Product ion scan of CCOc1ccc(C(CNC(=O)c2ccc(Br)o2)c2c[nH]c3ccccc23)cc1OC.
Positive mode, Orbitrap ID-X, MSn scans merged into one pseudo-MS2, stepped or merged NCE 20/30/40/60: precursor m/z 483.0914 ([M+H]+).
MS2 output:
**MAJOR (> 30 %)** 151.0387 / 179.0702 / 213.9499 [C7H5BrNO2+] / 172.9231 [C5H2BrO2+]
**MODERATE (5–30 %)** 287.1156 [C16H17NO4+] / 107.0365 [C6H5NO+] / 215.1068 / 151.0500
